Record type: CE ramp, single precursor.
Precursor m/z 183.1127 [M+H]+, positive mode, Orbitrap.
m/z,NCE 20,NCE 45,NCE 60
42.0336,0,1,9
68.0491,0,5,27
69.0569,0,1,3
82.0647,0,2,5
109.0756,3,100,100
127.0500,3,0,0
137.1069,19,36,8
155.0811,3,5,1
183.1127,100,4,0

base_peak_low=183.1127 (C9H15N2O2+); base_peak_high=109.0756 (C6H9N2+)
Give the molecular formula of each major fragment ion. 137.1069 C8H13N2+, 109.0756 C6H9N2+
Suggest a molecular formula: C9H14N2O2
Can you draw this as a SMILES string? CCn1nc(C)c(CC(=O)O)c1C
Any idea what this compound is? (1-ethyl-3,5-dimethyl-1H-pyrazol-4-yl)acetic acid
